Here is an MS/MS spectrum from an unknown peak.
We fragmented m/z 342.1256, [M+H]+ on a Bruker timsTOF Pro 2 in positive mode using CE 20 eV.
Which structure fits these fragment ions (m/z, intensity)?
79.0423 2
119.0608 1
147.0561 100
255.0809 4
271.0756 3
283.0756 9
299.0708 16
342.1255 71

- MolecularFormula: C18H16FN3O3
- Assigned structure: CCCOc1cc(F)ccc1NC(=O)c1cc(-c2ccncc2)on1
